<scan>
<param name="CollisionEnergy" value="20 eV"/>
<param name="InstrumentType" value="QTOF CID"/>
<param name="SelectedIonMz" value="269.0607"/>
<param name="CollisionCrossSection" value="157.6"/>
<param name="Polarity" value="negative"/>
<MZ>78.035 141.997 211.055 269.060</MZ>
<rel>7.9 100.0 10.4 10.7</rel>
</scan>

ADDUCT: [M-H]-
NEUTRAL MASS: 270.0674
FORMULA: C11H14N2O4S
FRAGMENTS: 211.055 C9H11N2O2S-, 141.997 C5H4NO2S-, 78.035 C5H4N-
SMILES: c1ncccc1S(=O)(=O)N(CC(=O)O)CC1CC1
